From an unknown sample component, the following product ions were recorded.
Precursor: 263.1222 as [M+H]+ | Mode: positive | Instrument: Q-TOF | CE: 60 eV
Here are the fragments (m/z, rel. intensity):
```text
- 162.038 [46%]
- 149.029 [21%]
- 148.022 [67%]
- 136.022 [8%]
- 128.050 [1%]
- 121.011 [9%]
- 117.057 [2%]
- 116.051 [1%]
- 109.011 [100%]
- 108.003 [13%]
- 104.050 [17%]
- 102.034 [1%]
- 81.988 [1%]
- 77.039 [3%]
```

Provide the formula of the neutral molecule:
C14H18N2OS
Which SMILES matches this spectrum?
CCC(C)NC(=O)CCc1nc2ccccc2s1
